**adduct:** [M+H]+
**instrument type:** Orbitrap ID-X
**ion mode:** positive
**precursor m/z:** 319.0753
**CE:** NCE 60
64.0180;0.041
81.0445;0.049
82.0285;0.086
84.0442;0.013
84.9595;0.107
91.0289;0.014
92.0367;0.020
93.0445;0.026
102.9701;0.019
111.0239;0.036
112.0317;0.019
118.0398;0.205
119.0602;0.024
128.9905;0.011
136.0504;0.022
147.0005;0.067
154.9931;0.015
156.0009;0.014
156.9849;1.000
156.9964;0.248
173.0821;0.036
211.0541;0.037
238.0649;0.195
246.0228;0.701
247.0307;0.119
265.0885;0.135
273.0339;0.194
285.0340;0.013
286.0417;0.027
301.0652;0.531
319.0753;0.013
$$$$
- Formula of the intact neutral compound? C15H12ClFN4O
- Formula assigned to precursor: C15H13ClFN4O+
- Assigned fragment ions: 301.0652 C15H11ClFN4+, 273.0339 C13H7ClFN4+, 265.0885 C15H10FN4+, 173.0821 C9H9N4+, 156.9849 C7H3ClFO+, 118.0398 C6H4N3+
- Structural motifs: amide; benzene ring; pyridine; aryl fluoride; aryl chloride
- SMILES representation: c12nc(CC)nn1cccc2NC(=O)c1ccc(F)c(Cl)c1
- Name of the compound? 3-CHLORO-N-{2-ETHYL-[1,2,4]TRIAZOLO[1,5-A]PYRIDIN-8-YL}-4-FLUOROBENZAMIDE
